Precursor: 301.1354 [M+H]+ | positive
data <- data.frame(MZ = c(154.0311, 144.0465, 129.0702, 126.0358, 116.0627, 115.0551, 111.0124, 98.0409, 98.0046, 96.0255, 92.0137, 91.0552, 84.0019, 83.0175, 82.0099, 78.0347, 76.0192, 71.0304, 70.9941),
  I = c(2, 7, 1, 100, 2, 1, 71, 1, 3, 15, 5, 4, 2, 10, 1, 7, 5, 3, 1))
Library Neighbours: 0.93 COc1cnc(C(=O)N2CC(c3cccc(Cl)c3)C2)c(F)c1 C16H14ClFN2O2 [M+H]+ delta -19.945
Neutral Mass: 300.1274
Formula: C17H17FN2O2
Fragments: 126.0358 C6H5FNO+; 111.0124 C5H2FNO+; 96.0255 C5H3FN+; 83.0175 C4H2FN+
Smiles: c1(F)cc(OC)cnc1C(=O)N1CCC(c2ccccc2)C1
Name: 3-fluoro-5-methoxy-2-(3-phenylpyrrolidine-1-carbonyl)pyridine
Instrument: Bruker timsTOF Pro 2
Collision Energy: 60 eV
Ccs: 167.6
